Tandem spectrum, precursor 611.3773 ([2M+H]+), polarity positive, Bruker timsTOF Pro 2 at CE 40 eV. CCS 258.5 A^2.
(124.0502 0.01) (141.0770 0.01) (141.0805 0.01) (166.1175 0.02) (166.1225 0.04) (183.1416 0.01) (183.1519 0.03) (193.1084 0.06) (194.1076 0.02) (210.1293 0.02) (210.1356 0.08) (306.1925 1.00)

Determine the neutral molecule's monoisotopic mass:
305.1852
Which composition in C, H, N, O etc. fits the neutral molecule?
C15H23N5O2
What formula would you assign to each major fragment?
306.1925 C15H24N5O2+, 210.1356 C9H16N5O+, 193.1084 C9H13N4O+, 166.1225 C10H16NO+
Give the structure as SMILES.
Cc1n[nH]c(CC(=O)NC2CC(NC(=O)C3CCCC3)C2)n1
What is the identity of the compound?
N-[(1r,3r)-3-[2-(3-methyl-1H-1,2,4-triazol-5-yl)acetamido]cyclobutyl]cyclopentanecarboxamide
